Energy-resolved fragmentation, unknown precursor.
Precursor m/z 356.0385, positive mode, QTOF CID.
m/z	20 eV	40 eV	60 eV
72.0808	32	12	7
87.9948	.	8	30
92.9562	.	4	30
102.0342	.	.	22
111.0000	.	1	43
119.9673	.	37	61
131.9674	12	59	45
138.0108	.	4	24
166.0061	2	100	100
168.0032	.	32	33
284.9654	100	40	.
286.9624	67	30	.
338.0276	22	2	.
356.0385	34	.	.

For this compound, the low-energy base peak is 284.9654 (C11H7Cl2N2OS+) and the high-energy base peak is 166.0061 (C8H5ClNO+).
Which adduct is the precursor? [M+H]+
Annotated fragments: 338.0276 C15H14Cl2N3S+; 284.9654 C11H7Cl2N2OS+; 166.0061 C8H5ClNO+; 138.0108 C7H5ClN+; 131.9674 C4H3ClNS+; 119.9673 C3H3ClNS+; 111.0000 C6H4Cl+; 102.0342 C7H4N+
Q: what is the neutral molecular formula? C15H15Cl2N3OS
Can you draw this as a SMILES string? O=C(c1cc(Cl)ccc1NCc1ncc(Cl)s1)N1CCCC1
